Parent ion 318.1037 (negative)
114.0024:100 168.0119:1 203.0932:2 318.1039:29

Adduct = [M-H]-
Formula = C14H17N5O2S
Fragments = 114.0024 C4H4NOS-
Groups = amide; nitrile; pyrazole; thiazole
Smiles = Cc1csc(=O)n1CCC(=O)Nc1ccn(CCCC#N)n1
Instrument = Bruker timsTOF Pro 2
Collision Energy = 20 eV
Ccs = 179.8
